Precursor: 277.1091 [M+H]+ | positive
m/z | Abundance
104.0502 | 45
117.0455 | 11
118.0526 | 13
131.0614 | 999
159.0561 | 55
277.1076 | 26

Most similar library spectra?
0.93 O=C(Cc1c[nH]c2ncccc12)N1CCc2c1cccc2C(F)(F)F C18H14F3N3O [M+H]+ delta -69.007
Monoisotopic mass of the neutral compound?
276.1011
So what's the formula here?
C16H12N4O
Determine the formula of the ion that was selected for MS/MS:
C16H13N4O+
Major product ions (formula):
159.0561 C9H7N2O+; 131.0614 C8H7N2+; 104.0502 C7H6N+
List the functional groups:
amide, nitrile, benzene ring, pyridine
Assigned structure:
N#Cc1cccc(NC(=O)Cc2c[nH]c3ncccc23)c1
MS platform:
Bruker timsTOF Pro 2
CE:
40 eV
Collision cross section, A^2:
173.9
